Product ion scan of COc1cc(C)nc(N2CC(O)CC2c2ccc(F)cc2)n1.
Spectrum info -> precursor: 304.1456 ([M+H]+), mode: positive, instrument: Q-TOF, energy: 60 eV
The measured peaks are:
162.068 <663>
152.082 <301> C7H10N3O+
146.053 <870> C10H7F+
138.067 <436>
127.054 <452> C10H7+
124.063 <999> C6H8N2O+
123.056 <470> C6H7N2O+
120.056 <217> C6H6N3+
109.042 <476>
95.061 <392> C5H7N2+
84.044 <594> C4H6NO+
83.024 <296>
Ion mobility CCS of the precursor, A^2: 164.8
